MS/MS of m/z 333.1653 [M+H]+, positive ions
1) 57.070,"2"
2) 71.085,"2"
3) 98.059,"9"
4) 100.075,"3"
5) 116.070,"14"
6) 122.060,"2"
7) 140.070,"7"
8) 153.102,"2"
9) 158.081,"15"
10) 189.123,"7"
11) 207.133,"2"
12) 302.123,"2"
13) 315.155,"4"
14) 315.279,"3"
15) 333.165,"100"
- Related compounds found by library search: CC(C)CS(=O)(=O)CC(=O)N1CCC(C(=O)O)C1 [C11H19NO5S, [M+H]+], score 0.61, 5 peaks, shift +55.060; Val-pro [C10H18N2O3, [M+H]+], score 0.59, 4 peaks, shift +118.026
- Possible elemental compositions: C15H23ClF2N4 (+0.3 ppm), C14H24N2O7 (-1.0 ppm), C11H24F3N4O2P (-2.6 ppm); 24 CHNOPSFCl formulas within 5 ppm
- Which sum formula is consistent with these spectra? C14H24N2O7
- Which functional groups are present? ketone; alcohol; secondary amine
- Tentative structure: CNC1C(O)C(NC)C2OC3(O)C(=O)CC(C)OC3OC2C1O
- What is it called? Spectinomycin
- Genus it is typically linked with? Streptomyces
- Which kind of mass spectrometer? Orbitrap ID-X
- CE: NCE 20
